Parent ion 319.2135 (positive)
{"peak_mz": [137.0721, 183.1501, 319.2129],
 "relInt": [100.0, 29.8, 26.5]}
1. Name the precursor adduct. [M+H]+
2. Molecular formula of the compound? C17H26N4O2
3. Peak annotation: 183.1501 C10H19N2O+, 137.0721 C7H9N2O+
4. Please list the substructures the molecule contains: lactam; tertiary amine; imidazole
5. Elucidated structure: O=C1CCCN1C1CCCN(Cc2cnc3n2CCOC3)CC1
6. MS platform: Bruker timsTOF Pro 2
7. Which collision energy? 20 eV
8. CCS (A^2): 175.6
